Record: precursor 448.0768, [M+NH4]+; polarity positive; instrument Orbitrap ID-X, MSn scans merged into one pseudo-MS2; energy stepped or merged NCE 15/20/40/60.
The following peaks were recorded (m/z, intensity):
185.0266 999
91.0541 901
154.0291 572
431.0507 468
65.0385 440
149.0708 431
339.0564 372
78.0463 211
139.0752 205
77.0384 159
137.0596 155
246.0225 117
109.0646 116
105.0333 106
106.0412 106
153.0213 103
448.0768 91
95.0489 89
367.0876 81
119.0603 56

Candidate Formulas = C17H19ClN2O5S2 (+1.4 ppm), C15H24ClO6PS2 (-2.5 ppm), C17H13F3N2O6S (-3.9 ppm); 174 CHNOPSFCl formulas within 5 ppm
Formula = C17H19ClN2O5S2
Precursor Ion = C17H23ClN3O5S2+
Diagnostic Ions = 77.0384 = phenyl
Smiles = COc1ccc(S(=O)(=O)Nc2ccc(Cl)c(N3CCCS3(=O)=O)c2)cc1C
